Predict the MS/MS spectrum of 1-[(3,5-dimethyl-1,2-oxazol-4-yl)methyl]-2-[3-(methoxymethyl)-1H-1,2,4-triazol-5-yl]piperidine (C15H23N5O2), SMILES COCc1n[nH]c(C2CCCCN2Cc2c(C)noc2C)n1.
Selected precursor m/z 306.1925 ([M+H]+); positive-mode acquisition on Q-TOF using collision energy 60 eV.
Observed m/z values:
>30% at m/z 84.0815 [C5H10N+]	82.0407 [C3H4N3+]	68.0503 [C4H6N+].
5-30% at m/z 110.0608 [C6H8NO+]	114.0667 [C4H8N3O+]	107.0610 [C6H7N2+]	133.0638	80.0499 [C5H6N+].
<5% at m/z 148.0869 [C8H10N3+]	135.0919 [C8H11N2+]	94.0529 [C5H6N2+]	92.0498 [C6H6N+]	96.0807 [C6H10N+]	94.0661 [C6H8N+]	77.0391 [C6H5+]	120.0681 [C7H8N2+].
